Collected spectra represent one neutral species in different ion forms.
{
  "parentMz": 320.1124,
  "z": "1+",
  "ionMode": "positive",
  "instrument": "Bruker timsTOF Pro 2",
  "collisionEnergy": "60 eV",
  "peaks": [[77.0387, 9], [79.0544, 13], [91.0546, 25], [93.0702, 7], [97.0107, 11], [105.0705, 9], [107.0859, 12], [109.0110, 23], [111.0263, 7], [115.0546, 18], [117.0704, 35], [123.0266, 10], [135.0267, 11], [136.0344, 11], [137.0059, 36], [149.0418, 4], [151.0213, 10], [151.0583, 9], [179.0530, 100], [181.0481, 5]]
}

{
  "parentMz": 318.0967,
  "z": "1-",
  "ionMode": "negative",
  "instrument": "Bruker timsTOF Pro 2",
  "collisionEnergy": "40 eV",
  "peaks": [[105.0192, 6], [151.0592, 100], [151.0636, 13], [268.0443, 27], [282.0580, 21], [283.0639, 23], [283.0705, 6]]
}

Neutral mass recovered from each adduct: 319.1051 from 320.1124 as [M+H]+, 319.1040 from 318.0967 as [M-H]-.
Q: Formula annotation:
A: C17H18FNO2S
Q: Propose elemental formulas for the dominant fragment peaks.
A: from the [M-H]- precursor, 283.0705 C16H13NO2S-, 282.0580 C16H12NO2S-, 268.0443 C15H10NO2S-, 151.0636 C8H9NO2-, 151.0592 C9H11S-
Q: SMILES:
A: COc1cccc(F)c1NC(=O)c1cc2c(s1)CCC(C)C2
